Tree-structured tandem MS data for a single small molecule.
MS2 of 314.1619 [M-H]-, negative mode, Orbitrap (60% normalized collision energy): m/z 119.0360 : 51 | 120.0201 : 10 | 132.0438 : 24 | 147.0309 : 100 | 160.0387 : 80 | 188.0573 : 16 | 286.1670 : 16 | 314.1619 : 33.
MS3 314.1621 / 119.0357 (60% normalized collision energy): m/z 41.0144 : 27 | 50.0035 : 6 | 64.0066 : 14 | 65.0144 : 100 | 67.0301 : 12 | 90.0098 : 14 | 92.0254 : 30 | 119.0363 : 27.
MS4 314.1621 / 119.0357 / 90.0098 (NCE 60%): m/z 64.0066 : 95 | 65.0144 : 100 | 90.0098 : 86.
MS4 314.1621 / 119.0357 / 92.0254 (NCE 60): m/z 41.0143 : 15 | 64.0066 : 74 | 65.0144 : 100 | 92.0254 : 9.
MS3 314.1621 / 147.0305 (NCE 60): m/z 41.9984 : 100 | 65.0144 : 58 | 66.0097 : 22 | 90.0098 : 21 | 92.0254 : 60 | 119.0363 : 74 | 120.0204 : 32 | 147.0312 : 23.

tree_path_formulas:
C16H20N5O2-, minus C11H17NO2 gives C5H3N4-, minus CH3N gives C4N3-
C16H20N5O2-, minus C11H17NO2 gives C5H3N4-, minus CHN gives C4H2N3-
C16H20N5O2-, minus C10H17NO gives C6H3N4O-
Formula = C16H21N5O2
Smiles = CC(C)(C)C1CCN(C(=O)c2nc3cncnc3[nH]c2=O)CC1
